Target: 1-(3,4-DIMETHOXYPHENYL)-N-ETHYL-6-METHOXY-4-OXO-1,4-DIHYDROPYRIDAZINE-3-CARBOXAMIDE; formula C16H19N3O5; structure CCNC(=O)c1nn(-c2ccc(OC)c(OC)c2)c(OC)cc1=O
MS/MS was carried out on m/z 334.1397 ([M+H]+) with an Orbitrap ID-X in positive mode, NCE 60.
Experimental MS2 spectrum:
5-30%: 66.046 137.060 105.045 125.060 81.070 | above 30% of base peak: 155.071 79.054 95.049 94.041 165.067 122.037 109.065
